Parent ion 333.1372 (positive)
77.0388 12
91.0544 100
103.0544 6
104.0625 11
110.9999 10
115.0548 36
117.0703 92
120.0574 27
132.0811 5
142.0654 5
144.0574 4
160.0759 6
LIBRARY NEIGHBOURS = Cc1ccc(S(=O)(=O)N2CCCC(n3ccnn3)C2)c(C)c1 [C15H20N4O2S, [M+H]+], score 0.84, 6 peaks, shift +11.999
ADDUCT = [M+H]+
NEUTRAL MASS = 332.1292
CANDIDATE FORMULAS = C18H21ClN2O2 (+2.3 ppm), C12H16N10S (+5.8 ppm), C13H21FN4O3S (-5.8 ppm), C12H21F4N2O2P (+6.8 ppm), C11H18ClFN8O (+7.0 ppm); 68 CHNOPSFCl formulas within 10 ppm
FORMULA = C18H21ClN2O2
FRAGMENTS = 160.0759 C10H10NO+; 117.0703 C9H9+; 115.0548 C9H7+; 110.9999 C6H4Cl+; 104.0625 C8H8+; 103.0544 C8H7+; 91.0544 C7H7+; 77.0388 C6H5+
DIAGNOSTIC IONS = 91.0544 = benzyl/tropylium; 77.0388 = phenyl
SMILES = CN(C)Cc1ccc(CNC(=O)COc2ccccc2Cl)cc1
NAME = 2-(2-chlorophenoxy)-N-({4-[(dimethylamino)methyl]phenyl}methyl)acetamide
INSTRUMENT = Bruker timsTOF Pro 2
COLLISION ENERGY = 60 eV
CCS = 187.1
